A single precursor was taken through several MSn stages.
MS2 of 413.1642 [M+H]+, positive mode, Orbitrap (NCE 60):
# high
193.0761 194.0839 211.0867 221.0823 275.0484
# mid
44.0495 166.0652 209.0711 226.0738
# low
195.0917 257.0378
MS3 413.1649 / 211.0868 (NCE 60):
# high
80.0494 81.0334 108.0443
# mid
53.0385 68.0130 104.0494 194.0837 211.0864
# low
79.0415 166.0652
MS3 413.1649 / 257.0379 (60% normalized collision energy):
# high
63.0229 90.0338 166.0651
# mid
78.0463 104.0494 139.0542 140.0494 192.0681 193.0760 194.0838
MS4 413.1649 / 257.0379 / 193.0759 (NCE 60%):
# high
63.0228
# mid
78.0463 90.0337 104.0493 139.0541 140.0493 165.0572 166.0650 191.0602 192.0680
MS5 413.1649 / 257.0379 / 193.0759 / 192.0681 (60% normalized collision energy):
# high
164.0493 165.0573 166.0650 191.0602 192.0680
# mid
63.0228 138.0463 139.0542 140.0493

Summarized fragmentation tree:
C21H25N4O3S+, minus C8H16N2O gives C13H9N2O2S+, minus O2S gives C13H9N2+, minus H gives C13H8N2+
Empirical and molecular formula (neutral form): C21H24N4O3S
Name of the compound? N-CYCLOPENTYL-2-(N-METHYL2-PHENYL-1H-1,3-BENZODIAZOLE-5-SULFONAMIDO)ACETAMIDE
Structure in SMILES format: CN(CC(=O)NC1CCCC1)S(=O)(=O)c1ccc2nc(-c3ccccc3)[nH]c2c1
